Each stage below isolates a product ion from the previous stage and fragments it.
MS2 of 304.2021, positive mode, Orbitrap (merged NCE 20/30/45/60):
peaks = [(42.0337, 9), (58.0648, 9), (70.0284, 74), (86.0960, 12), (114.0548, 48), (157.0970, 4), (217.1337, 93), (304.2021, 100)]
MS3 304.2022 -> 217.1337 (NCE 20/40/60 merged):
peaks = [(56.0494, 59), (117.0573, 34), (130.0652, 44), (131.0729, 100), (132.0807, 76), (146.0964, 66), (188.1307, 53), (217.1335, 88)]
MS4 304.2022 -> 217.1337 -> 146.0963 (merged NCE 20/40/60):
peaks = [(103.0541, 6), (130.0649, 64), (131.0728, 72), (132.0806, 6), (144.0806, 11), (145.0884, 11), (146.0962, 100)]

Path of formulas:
C17H26N3O2+ -(C4H9NO)-> C13H17N2O+ -(C3H5NO)-> C10H12N+
{"adduct": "[M+H]+", "formula": "C17H25N3O2", "smiles": "Cc1ccc(N2CCN(C(=O)N3CCOCC3)CC2)c(C)c1"}
